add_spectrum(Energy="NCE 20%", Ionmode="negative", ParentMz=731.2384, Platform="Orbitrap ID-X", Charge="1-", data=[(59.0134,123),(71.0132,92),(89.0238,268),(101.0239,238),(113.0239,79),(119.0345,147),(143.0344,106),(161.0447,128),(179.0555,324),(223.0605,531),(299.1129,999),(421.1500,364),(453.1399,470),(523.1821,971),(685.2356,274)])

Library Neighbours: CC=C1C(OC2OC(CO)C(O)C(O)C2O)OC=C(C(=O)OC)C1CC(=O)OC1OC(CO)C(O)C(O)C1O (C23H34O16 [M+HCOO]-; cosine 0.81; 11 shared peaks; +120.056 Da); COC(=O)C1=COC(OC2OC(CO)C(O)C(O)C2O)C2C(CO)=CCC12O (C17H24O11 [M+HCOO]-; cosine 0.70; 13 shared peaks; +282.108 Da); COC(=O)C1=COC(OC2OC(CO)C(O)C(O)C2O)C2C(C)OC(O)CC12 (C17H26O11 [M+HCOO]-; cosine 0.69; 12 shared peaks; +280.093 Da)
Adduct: [M+HCOO]-
Formula: C31H42O17
Fragments: 685.2356 C31H41O17-; 523.1821 C25H31O12-; 453.1399 C21H25O11-; 421.1500 C21H25O9-; 299.1129 C14H19O7-; 223.0605 C11H11O5-; 179.0555 C6H11O6-; 89.0238 C3H5O3-
Diagnostic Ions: 59.0134 = acetate or sugar cross-ring ion
Class: Lipids and lipid-like molecules > Saccharolipids
Np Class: Terpenoids > Monoterpenoids > Secoiridoid monoterpenoids
Smiles: CC=C1C(OC2OC(CO)C(O)C(O)C2O)OC=C(C(=O)OC)C1CC(=O)OCC1OC(OCCc2ccc(O)cc2)C(O)C(O)C1O
Name: Nuezhenide
Main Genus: Ligustrum
